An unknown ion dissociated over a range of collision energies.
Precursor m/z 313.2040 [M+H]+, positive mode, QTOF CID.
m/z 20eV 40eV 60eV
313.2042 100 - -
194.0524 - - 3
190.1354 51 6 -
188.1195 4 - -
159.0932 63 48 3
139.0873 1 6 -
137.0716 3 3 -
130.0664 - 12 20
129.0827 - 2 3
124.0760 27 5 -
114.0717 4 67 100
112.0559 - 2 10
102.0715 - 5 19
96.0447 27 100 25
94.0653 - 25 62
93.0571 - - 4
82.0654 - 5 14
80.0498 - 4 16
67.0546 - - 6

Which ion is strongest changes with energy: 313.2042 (C15H26FN4O2+) at the low end, 114.0717 (C6H9FN+) at the high end.
1. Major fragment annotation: 190.1354 C8H17FN3O+; 159.0932 C7H12FN2O+; 130.0664 C6H9FNO+; 124.0760 C7H10NO+; 114.0717 C6H9FN+; 112.0559 C6H7FN+; 102.0715 C5H9FN+; 96.0447 C5H6NO+
2. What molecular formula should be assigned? C15H25FN4O2
3. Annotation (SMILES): o1nc(CC)c(CN(C)CC2CC(F)CN2CC(N)=O)c1C
